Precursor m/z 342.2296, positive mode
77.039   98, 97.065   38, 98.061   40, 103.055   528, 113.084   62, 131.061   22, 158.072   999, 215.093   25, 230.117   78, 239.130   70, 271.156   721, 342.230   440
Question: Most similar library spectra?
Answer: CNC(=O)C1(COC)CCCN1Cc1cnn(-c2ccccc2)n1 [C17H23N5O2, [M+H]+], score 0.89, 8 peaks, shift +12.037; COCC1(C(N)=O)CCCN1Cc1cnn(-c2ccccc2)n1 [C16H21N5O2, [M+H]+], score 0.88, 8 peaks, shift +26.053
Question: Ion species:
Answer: [M+H]+
Question: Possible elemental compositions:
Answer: C16H28FN5O2 (-1.1 ppm), C19H27N5O (+2.2 ppm), C18H31NO5 (+6.2 ppm), C15H33ClFN3O2 (-6.5 ppm), C16H33F2NO2S (+6.8 ppm); 17 CHNOPSFCl formulas within 10 ppm
Question: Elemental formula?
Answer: C19H27N5O
Question: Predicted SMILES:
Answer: COC1CC(CN2CCCC2)N(Cc2cnn(-c3ccccc3)n2)C1
Question: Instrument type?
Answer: Bruker timsTOF Pro 2
Question: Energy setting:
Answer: stepped 20/40/60 eV
Question: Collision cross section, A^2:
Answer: 179.3
